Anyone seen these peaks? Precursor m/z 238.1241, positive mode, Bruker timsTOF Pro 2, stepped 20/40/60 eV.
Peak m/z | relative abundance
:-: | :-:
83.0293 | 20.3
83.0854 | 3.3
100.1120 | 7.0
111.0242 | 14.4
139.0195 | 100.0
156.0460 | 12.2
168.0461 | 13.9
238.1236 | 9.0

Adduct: [M+H-H2O]+
Formula: C13H18FNO3
Smiles: CC(C)C(C)(O)CNC(=O)c1cc(F)ccc1O
